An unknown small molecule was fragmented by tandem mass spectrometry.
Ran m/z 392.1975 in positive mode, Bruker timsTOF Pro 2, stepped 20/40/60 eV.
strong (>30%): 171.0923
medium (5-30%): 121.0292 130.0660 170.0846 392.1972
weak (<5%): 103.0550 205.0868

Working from [M+H]+: M = 392.1975 - 1.0073 = 391.1902 Da.
Within 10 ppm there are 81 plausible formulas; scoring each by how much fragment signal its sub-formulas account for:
C16H25N9OS -0.1 ppm, 100%
C20H26FN3O4 -1.3 ppm, 100%
C23H25N3O3 +1.6 ppm, 100%
C13H23F2N9O3 +2.6 ppm, 100%
Coverage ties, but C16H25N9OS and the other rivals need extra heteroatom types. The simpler C23H25N3O3 is right (+1.6 ppm; RDBE 13).
Explaining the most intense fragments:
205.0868 C12H13O3+, loss of C11H13N3
171.0923 C11H11N2+, loss of C12H15NO3
170.0846 C11H10N2+, loss of C12H16NO3
130.0660 C9H8N+, loss of C14H18N2O3
121.0292 C7H5O2+, loss of C16H21N3O
Here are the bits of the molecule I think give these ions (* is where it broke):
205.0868 *C(=O)c1ccc(OCC2CCCO2)cc1
171.0923 *C(c1ccccc1)c1nccn1C
170.0846 *C(c1ccccc1)c1nccn1C
121.0292 *Oc1ccc(C(*)=O)cc1
What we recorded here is N-[(1-methyl-1H-imidazol-2-yl)(phenyl)methyl]-4-[(oxolan-2-yl)methoxy]benzamide, with formula C23H25N3O3 and SMILES Cn1ccnc1C(NC(=O)c1ccc(OCC2CCCO2)cc1)c1ccccc1.
